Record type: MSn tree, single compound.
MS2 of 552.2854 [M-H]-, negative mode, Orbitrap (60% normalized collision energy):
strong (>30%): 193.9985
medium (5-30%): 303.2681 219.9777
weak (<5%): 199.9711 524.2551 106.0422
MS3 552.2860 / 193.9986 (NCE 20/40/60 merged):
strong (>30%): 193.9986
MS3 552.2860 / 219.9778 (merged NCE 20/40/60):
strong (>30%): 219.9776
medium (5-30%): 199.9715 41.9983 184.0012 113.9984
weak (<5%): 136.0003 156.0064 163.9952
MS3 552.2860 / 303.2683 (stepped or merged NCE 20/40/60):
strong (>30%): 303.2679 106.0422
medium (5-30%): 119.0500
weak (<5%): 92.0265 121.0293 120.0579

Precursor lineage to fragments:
C31H42ClF3NO2-, minus C24H38O2 gives C7H4ClF3N-
C31H42ClF3NO2-, minus C23H40O gives C8H2ClF3NO-
C31H42ClF3NO2-, minus C10H7ClF3NO gives C21H35O-
Molecular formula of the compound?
C31H43ClF3NO2
Proposed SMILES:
CCCCCCCCCCCCCCCc1cccc(OCC)c1C(=O)Nc1ccc(Cl)c(C(F)(F)F)c1
Substance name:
CTPB
